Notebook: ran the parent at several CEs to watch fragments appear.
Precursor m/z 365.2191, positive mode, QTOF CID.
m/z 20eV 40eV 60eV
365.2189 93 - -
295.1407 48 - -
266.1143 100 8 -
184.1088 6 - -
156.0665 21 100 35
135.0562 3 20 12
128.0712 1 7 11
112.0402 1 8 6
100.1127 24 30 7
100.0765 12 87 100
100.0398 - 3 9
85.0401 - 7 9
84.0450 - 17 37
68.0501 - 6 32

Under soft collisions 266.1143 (C12H16N3O4+) leads; under hard collisions 100.0765 (C5H10NO+) leads.
Adduct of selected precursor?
[M+H]+
Exercise: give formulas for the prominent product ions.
295.1407 C13H19N4O4+, 266.1143 C12H16N3O4+, 156.0665 C7H10NO3+, 135.0562 C7H7N2O+, 128.0712 C6H10NO2+, 100.1127 C6H14N+, 100.0765 C5H10NO+, 84.0450 C4H6NO+
Which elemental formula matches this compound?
C18H28N4O4
Resolved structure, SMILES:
CCC(CC)N1CC(C(=O)N2CC(OC)CC2c2nnc(C)o2)CC1=O
